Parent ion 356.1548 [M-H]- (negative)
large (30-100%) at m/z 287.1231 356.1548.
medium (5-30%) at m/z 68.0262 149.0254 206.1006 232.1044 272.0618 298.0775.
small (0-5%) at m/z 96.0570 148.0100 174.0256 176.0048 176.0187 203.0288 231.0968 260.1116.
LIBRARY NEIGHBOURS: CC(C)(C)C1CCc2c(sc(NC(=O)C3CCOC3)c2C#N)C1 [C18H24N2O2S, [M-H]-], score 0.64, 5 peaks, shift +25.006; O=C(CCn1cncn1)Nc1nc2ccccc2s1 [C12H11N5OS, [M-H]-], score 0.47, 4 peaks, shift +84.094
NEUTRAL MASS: 357.1623
CANDIDATE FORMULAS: C18H23N5OS (-0.7 ppm), C13H26F2N3O4P (-2.3 ppm), C20H24ClN3O (+3.6 ppm), C14H23N5O6 (-7.7 ppm), C21H19N5O (+8.7 ppm); 51 CHNOPSFCl formulas within 10 ppm
FORMULA: C18H23N5OS
FRAGMENTS: 287.1231 C16H19N2OS-, 272.0618 C12H10N5OS-, 232.1044 C13H16N2S-, 206.1006 C12H16NS-, 68.0262 C2H2N3-
SMILES: CC(C(=O)Nc1sc2c(c1C#N)CCC(C(C)(C)C)C2)n1cncn1
INSTRUMENT: Bruker timsTOF Pro 2
COLLISION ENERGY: 40 eV
CCS: 194.8
